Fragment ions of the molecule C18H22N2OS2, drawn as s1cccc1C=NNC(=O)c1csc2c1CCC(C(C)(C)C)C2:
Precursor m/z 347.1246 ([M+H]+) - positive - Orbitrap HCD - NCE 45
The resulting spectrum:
57.0699  82, 97.0105  345, 110.0057  576, 111.0261  39, 153.0115  355, 195.1201  321, 220.1154  137, 221.0994  999, 263.1210  22, 347.1236  32
